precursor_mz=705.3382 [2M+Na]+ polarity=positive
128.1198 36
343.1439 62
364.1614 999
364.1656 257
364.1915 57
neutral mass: 341.1739
formula: C19H23N3O3
groups: amide; benzene ring; pyridine
smiles: CC(C)(C)CC(=O)NCC(=O)Nc1cccc(Oc2ccncc2)c1
instrument: Bruker timsTOF Pro 2
collision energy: 20/40/60 eV combined
ccs: 257.3
